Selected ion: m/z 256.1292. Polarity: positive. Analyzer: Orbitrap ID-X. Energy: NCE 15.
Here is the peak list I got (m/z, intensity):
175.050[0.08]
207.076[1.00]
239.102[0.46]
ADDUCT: [M+NH4]+
NEUTRAL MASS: 238.0954
PRECURSOR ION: C11H18N3O4+
FRAGMENTS: 239.102 C11H15N2O4+; 207.076 C10H11N2O3+; 175.050 C9H7N2O2+
NEUTRAL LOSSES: H3N (ammonia from the adduct) to 239.102
FORMULA: C11H14N2O4
RDBE: 6
CLASS: Benzenoids > Benzene and substituted derivatives
GROUPS: methoxy; carbamate; benzene ring
NAME: Obtucarbamate A
SMILES: COC(=O)Nc1ccc(C)c(NC(=O)OC)c1
